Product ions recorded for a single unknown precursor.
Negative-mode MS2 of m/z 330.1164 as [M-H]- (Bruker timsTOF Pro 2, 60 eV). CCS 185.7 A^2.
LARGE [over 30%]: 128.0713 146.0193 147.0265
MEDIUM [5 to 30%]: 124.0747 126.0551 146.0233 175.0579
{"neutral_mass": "331.1242", "precursor_ion": "C18H20NO3S-", "fragments": "175.0579 C11H11S-, 147.0265 C9H7S-, 146.0193 C9H6S-, 128.0713 C6H10NO2-, 126.0551 C6H8NO2-", "formula": "C18H21NO3S", "rdbe": "9", "groups": "carboxylic acid; amide; benzene ring; piperidine; thiophene", "smiles": "O=C(O)C1CCN(C(=O)CCCc2csc3ccccc23)CC1"}
